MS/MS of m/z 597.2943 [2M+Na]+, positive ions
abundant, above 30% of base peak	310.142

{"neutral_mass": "287.1521", "formula": "C17H21NO3", "fragments": "310.142 C17H21NNaO3+", "instrument": "Bruker timsTOF Pro 2", "collision_energy": "60 eV", "ccs": "221.6"}
